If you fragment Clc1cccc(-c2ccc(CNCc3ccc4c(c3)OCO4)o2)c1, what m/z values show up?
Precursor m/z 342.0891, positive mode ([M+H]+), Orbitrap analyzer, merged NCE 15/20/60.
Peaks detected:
191.0257 100 C11H8ClO+
128.0617 25 C10H8+
145.0645 6 C10H9O+
138.9942 4
163.0307 4 C10H8Cl+
135.0438 3 C8H7O2+
127.0540 2 C10H7+
